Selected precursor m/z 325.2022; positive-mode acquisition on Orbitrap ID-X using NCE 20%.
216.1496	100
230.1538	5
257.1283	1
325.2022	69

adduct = [M+H]+
candidate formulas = C19H24N4O (-0.3 ppm), C15H29FO6 (+0.3 ppm), C11H26ClFN8 (-1.2 ppm), C19H32S2 (+1.2 ppm), C11H28N6O3S (+1.7 ppm); 12 CHNOPSFCl formulas within 5 ppm
formula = C19H24N4O
fragments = 216.1496 C13H18N3+
smiles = Cc1cccnc1OCC1CCN(c2ncnc3c2CCC3)CC1
name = 2-[(1-{5H,6H,7H-cyclopenta[d]pyrimidin-4-yl}piperidin-4-yl)methoxy]-3-methylpyridine
